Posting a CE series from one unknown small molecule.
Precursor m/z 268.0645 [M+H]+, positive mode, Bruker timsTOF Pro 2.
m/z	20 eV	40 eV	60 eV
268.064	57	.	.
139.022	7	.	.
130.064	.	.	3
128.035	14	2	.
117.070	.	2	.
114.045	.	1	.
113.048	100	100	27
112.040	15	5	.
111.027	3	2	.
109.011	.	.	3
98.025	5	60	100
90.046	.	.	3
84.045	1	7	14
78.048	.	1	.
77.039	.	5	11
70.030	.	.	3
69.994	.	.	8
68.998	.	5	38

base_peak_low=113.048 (C5H7NO2+); base_peak_high=98.025 (C4H4NO2+)
Question: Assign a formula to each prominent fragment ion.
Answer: 113.048 C5H7NO2+, 112.040 C5H6NO2+, 98.025 C4H4NO2+, 84.045 C4H6NO+, 77.039 C6H5+, 68.998 C3HO2+
Question: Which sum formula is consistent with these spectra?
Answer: C12H13NO4S
Question: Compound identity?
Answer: 3-methoxy-5-[(2-methylbenzenesulfonyl)methyl]-1,2-oxazole
Question: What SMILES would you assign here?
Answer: COc1cc(CS(=O)(=O)c2ccccc2C)on1
